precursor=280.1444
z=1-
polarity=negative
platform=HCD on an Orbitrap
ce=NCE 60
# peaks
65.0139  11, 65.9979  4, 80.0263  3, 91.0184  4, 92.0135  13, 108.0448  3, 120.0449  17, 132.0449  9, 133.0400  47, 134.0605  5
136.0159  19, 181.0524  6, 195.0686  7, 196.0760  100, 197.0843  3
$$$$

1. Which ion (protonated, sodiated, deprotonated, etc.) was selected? [M-H]-
2. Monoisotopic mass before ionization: 281.1528
3. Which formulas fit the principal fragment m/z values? 196.0760 C13H10NO-; 132.0449 C8H6NO-; 120.0449 C7H6NO-
4. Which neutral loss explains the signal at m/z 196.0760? C4H8N2
5. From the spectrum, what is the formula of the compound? C17H19N3O
6. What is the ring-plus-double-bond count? 10
7. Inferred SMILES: C1CN=C(CN(c2ccc(C)cc2)c2cccc(O)c2)N1
8. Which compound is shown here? phentolamine
